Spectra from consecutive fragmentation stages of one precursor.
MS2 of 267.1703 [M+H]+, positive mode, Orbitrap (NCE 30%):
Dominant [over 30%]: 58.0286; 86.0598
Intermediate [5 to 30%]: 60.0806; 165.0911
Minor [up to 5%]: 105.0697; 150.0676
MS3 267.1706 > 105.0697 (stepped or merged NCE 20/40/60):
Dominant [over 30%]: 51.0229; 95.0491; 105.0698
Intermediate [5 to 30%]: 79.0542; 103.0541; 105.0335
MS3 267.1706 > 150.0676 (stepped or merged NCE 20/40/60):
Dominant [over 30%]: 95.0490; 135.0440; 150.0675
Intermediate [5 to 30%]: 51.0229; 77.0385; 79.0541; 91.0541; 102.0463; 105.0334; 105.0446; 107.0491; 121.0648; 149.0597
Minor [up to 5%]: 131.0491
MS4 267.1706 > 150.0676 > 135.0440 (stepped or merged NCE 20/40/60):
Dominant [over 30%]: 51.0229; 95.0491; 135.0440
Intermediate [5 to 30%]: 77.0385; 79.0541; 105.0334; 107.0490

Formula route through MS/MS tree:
C14H23N2O3+ -(C6H14N2O3)-> C8H9+
C14H23N2O3+ -(C5H13N2O)-> C9H10O2+ -(CH3)-> C8H7O2+
Q: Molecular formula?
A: C14H22N2O3
Q: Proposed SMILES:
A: CCN(C)C(=O)NCCc1ccc(OC)c(OC)c1
